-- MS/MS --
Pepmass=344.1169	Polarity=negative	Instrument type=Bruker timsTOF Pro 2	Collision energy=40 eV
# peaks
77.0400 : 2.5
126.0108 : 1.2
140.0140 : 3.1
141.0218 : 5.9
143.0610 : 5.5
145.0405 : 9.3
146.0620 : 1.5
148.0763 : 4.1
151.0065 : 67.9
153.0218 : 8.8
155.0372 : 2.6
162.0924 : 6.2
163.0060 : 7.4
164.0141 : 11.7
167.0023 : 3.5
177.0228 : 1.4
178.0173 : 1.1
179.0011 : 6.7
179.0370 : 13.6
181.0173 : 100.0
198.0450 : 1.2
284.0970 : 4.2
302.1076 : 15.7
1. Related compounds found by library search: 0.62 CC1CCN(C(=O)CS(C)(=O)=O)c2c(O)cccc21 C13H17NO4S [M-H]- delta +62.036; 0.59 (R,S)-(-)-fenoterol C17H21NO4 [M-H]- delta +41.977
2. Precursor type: [M-H]-
3. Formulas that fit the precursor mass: C18H20ClN3O2 (-0.7 ppm), C10H17FN9O2P (+4.3 ppm), C17H25Cl2NO2 (-6.0 ppm), C11H19N7O4S (+6.5 ppm); 64 CHNOPSFCl formulas within 10 ppm
4. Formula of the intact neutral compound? C18H20ClN3O2
5. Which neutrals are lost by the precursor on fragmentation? C2H2O (ketene) to 302.1076
6. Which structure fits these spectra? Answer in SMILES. CC(=O)Nc1ccc(Cl)cc1NCC(=O)NC(C)c1ccccc1
